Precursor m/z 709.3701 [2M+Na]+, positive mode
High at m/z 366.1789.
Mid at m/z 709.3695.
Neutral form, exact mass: 343.1896. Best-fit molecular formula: C19H25N3O3. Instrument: Bruker timsTOF Pro 2. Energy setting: 20/40/60 eV combined. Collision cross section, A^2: 282.0.
